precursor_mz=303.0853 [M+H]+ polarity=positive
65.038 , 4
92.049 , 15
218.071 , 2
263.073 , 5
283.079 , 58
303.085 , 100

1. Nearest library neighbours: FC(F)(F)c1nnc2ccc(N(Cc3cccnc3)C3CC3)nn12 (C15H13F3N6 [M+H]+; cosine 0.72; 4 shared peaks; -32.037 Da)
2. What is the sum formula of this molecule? C15H9F3N4
3. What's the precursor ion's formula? C15H10F3N4+
4. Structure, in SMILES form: FC(F)(F)c1nc2ccc(-c3nc4ccccc4[nH]3)cc2[nH]1
5. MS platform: Orbitrap ID-X
6. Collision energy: merged NCE 20/60
